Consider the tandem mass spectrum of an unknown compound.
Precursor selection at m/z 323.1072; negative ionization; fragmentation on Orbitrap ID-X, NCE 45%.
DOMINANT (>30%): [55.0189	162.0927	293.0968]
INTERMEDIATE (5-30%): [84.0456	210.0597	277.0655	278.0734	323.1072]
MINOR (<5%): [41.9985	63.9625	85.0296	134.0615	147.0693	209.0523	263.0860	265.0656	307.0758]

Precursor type [M-H]-; M(neutral) = 323.1072 + 1.0073 = 324.1145 Da.
30 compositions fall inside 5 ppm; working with C15H20N2O4S (+0.3 ppm; RDBE 7).
Given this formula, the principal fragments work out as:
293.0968 C14H17N2O3S-, loss of formaldehyde (CH2O)
278.0734 C13H14N2O3S-, loss of C2H5O
277.0655 C13H13N2O3S-, loss of C2H6O
210.0597 C10H12NO2S-, loss of C5H7NO2
84.0456 C4H6NO-, loss of C11H13NO3S
63.9625 O2S-, loss of C15H19N2O2
55.0189 C3H3O-, loss of C12H16N2O3S
Explained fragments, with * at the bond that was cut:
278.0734 *C(*)(C)C(=O)NS(=O)(=O)c1ccc2c(c1)N(C)CCC2
277.0655 *C(*)(C)C(=O)NS(=O)(=O)c1ccc2c(c1)N(C)CCC2
210.0597 *S(=O)(=O)c1ccc2c(c1)N(C)CCC2
55.0189 *C1(*)COC1
Answer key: 3-methyl-N-[(1-methyl-1,2,3,4-tetrahydroquinolin-7-yl)sulfonyl]oxetane-3-carboxamide (C15H20N2O4S); SMILES CN1CCCc2ccc(S(=O)(=O)NC(=O)C3(C)COC3)cc21
